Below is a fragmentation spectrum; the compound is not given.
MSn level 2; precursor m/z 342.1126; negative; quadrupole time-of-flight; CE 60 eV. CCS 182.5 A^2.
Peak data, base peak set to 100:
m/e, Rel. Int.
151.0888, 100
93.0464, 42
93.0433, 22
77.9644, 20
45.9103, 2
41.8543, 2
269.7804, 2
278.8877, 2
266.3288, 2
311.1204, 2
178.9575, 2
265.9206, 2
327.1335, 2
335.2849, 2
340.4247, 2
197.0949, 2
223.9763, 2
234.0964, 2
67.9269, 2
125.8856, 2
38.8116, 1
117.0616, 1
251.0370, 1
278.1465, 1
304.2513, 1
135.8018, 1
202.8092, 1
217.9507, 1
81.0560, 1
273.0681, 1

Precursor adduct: [M-H]-
Identify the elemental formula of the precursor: C14H20N3O5S-
Give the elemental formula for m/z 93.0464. C5H5N2-
Which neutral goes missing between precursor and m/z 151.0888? C6H9NO4S
State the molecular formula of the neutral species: C14H21N3O5S
Ring/double-bond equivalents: 6
Top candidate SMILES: O=C(O)C1CCCN(S(=O)(=O)c2cnn(C3CCOCC3)c2)C1
